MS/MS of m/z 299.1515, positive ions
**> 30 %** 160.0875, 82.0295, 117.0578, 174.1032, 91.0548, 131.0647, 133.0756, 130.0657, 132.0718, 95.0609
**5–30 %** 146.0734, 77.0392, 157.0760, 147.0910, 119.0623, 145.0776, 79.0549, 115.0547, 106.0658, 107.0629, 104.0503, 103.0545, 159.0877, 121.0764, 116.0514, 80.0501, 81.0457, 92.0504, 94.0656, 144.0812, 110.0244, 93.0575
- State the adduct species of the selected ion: [M+H]+
- What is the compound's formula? C16H18N4O2
- Structure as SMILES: Cc1cc(C(=O)N2C3C=C(c4ccnn4C)CC2CC3)on1
- Which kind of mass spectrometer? Bruker timsTOF Pro 2
- CE: 60 eV
